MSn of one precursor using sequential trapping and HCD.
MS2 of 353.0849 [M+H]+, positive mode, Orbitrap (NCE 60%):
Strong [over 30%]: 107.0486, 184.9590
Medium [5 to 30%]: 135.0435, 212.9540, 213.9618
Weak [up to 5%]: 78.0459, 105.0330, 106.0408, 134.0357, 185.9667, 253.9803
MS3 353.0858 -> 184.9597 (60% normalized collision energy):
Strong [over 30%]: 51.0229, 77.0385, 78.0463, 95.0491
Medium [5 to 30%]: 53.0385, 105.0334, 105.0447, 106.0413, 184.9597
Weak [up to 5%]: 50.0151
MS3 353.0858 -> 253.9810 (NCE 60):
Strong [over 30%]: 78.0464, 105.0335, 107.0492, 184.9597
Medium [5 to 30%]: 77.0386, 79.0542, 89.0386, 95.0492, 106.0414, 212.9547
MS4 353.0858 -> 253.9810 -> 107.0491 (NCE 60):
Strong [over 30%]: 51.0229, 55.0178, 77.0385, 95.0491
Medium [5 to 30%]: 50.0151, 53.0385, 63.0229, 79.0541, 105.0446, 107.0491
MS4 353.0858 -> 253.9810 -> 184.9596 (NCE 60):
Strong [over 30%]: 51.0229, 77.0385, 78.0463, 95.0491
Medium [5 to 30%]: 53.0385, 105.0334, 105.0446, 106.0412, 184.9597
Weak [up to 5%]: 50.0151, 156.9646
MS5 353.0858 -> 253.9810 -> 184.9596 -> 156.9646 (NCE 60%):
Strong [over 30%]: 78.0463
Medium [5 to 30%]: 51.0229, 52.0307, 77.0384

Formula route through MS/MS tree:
C16H22BrN2O2+ -(C9H16N2O)-> C7H6BrO+
C16H22BrN2O2+ -(C6H13N)-> C10H9BrNO2+ -(C3H3NO)-> C7H6BrO+ -(CO)-> C6H6Br+
{"formula": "C16H21BrN2O2", "smiles": "COc1cc(CNC2CCCCC2)cc(Br)c1OCC#N", "name": "{2-bromo-4-[(cyclohexylamino)methyl]-6-methoxyphenoxy}acetonitrile"}
